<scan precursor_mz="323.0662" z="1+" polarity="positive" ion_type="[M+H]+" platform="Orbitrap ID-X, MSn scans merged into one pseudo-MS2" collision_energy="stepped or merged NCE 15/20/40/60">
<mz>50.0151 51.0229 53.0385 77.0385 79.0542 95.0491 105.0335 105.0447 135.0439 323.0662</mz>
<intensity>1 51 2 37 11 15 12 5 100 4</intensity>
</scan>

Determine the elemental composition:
C15H12F2N2O2S
Exercise: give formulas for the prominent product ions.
135.0439 C8H7O2+, 105.0335 C7H5O+, 95.0491 C6H7O+, 79.0542 C6H7+, 77.0385 C6H5+
Write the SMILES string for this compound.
Fc1cc(F)cc(NC(=S)NCc2ccc3c(c2)OCO3)c1
